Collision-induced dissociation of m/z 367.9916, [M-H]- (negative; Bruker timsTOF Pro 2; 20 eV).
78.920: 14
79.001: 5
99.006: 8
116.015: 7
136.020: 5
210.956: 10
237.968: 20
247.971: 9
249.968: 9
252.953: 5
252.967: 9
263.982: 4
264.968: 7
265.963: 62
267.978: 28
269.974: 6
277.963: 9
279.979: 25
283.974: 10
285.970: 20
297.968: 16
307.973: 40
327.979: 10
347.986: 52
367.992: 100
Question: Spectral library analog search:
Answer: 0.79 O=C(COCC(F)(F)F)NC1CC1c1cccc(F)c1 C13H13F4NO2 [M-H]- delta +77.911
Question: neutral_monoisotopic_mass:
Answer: 368.9988
Question: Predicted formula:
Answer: C13H12BrF4NO2
Question: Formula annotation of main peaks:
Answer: 347.986 C13H10BrF3NO2-; 307.973 C13H8BrFNO2-; 267.978 C11H8BrFNO-; 237.968 C10H6BrFN-; 78.920 Br-
Question: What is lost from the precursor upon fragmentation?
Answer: FH (hydrogen fluoride) to 347.986
Question: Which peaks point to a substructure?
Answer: 78.920 = bromide
Question: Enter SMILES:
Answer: O=C(COCC(F)(F)F)NC1CC1c1ccc(Br)c(F)c1
